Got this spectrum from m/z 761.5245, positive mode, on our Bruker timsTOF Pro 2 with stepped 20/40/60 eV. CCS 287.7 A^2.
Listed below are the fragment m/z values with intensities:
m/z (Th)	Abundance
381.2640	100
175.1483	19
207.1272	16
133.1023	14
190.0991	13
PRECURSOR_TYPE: [2M+H]+
Proposed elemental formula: C23H32N4O
What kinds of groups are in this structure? amide, benzene ring, piperidine
Connectivity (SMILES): CC(C)c1ccc(C(NC(=O)C2CCN(c3cnccn3)CC2)C(C)C)cc1
Compound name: N-{2-methyl-1-[4-(propan-2-yl)phenyl]propyl}-1-(pyrazin-2-yl)piperidine-4-carboxamide
